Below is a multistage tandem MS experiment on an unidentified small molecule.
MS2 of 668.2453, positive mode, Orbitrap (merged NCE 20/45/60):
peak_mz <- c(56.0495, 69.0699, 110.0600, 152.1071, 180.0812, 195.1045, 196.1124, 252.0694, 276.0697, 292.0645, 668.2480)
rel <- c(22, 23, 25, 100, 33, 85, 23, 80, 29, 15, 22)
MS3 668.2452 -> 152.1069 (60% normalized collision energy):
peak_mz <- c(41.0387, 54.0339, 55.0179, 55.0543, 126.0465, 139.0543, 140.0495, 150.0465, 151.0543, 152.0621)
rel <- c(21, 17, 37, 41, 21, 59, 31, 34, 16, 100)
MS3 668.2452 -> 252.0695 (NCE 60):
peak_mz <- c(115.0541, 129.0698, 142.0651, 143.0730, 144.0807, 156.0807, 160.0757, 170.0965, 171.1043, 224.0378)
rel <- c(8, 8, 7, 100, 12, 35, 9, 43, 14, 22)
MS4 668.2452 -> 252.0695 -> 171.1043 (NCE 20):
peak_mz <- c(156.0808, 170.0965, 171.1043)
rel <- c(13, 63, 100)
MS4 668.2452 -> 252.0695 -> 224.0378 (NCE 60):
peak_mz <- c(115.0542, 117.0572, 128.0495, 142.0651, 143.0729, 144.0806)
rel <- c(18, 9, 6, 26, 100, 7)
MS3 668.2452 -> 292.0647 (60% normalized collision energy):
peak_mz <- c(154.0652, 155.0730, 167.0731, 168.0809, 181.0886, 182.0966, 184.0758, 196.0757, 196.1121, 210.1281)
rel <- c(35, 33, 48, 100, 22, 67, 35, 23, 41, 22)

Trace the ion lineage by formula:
C34H42N3O7S2+ -(C25H28N2O6S2)-> C9H14NO+
C34H42N3O7S2+ -(C22H28N2O4S)-> C12H14NO3S+ -(C2H4)-> C10H10NO3S+
{"adduct": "[M]+", "formula": "C34H42N3O7S2+", "smiles": "C#CCNC(=O)CCCCC[N+]1=C(C=CC=C2N(CC)c3ccc(S(=O)(=O)O)cc3C2(C)C)C(C)(C)c2cc(S(=O)(=O)O)ccc21", "name": "Cy3-YNE"}
